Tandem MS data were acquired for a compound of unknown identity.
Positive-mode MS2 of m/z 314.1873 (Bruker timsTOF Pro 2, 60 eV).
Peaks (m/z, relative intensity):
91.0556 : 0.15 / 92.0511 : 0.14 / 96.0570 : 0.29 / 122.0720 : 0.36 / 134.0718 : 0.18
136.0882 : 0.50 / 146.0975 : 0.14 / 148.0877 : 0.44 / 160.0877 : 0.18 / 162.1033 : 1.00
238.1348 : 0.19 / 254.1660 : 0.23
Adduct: [M+H]+
Neutral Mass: 313.1790
Formula: C18H23N3O2
Rdbe: 9
Name: methyl 3-(3-phenylpropyl)-5H,6H,7H,8H,9H-[1,2,4]triazolo[4,3-a]azepine-7-carboxylate
Smiles: COC(=O)C1CCc2nnc(CCCc3ccccc3)n2CC1
